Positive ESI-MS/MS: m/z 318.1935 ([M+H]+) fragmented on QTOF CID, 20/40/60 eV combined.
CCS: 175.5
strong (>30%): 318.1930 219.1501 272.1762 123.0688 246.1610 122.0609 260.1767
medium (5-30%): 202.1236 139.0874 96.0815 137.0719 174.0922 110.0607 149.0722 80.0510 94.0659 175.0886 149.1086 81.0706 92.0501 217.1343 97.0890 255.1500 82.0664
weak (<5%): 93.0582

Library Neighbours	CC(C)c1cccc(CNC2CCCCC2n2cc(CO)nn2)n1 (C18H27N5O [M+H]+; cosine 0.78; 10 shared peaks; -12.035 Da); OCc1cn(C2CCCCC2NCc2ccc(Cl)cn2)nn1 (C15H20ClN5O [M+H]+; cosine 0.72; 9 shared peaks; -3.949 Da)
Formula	C16H23N5O2
Smiles	COc1ccnc(CNC2CCCCC2n2cc(CO)nn2)c1
